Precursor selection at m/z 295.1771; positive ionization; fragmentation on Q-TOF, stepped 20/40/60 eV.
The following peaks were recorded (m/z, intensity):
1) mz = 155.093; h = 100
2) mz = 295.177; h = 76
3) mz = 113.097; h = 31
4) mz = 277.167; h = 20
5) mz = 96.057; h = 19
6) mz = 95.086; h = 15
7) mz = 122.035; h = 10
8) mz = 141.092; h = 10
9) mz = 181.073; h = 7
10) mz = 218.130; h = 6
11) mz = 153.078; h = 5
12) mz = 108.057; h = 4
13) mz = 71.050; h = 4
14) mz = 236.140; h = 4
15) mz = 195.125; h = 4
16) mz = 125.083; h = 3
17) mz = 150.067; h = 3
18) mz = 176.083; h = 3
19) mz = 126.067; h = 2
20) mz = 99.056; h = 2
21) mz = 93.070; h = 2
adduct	[M+H]+
neutral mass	294.1692
precursor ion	C14H23N4O3+
neutral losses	H2O (water) to 277.167
formula	C14H22N4O3
smiles	CCC1OCCCC1C(=O)Nc1cnn(CC(=O)NC)c1
name	2-ethyl-N-{1-[(methylcarbamoyl)methyl]-1H-pyrazol-4-yl}oxane-3-carboxamide
